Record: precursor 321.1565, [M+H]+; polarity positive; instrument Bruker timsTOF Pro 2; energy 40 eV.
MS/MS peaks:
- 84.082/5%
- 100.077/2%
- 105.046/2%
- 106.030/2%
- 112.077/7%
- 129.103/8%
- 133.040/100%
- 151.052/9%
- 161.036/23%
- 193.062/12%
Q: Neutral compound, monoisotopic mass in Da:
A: 320.1485
Q: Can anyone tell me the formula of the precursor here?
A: C15H21N4O4+
Q: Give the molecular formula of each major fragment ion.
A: 193.062 C9H9N2O3+; 161.036 C8H5N2O2+; 151.052 C7H7N2O2+; 133.040 C7H5N2O+; 129.103 C6H13N2O+; 112.077 C6H10NO+; 84.082 C5H10N+
Q: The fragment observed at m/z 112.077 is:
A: C6H10NO+
Q: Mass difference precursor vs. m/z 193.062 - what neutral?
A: C6H12N2O
Q: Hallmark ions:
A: 84.082 = tetrahydropyridinium (piperidine type)
Q: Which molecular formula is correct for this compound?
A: C15H20N4O4
Q: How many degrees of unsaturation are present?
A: 8
Q: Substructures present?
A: ester, amide, methoxy, urea, pyridine, piperidine
Q: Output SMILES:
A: O=C(Cc1cccc(NC(=O)N2CCCC(C(N)=O)C2)n1)OC
